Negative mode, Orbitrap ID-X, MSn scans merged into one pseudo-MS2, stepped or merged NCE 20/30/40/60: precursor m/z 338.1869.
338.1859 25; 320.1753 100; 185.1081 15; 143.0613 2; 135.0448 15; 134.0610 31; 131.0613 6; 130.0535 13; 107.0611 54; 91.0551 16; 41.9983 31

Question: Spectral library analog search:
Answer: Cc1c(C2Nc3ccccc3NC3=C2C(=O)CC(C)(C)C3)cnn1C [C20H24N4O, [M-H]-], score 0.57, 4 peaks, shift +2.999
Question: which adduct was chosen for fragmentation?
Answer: [M-H]-
Question: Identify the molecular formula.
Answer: C20H25N3O2
Question: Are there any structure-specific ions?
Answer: 41.9983 = cyanate
Question: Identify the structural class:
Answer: Benzene and substituted derivatives / Anilides
Question: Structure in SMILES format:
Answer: Cc1ccc(C(=O)NCCCCCC(=O)Nc2ccccc2N)cc1
